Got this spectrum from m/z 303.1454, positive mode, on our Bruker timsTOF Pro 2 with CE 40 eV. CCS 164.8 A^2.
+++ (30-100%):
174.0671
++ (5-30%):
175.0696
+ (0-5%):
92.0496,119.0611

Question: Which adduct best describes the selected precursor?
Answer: [M+H]+
Question: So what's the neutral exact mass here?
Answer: 302.1379
Question: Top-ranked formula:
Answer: C15H18N4O3
Question: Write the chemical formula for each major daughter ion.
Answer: 174.0671 C9H8N3O+
Question: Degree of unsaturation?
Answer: 9
Question: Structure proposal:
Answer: Cn1ncc(C(=O)N2CCCC2CC(=O)O)c1-n1cccc1
Question: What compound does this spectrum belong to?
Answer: 2-{1-[1-methyl-5-(1H-pyrrol-1-yl)-1H-pyrazole-4-carbonyl]pyrrolidin-2-yl}acetic acid
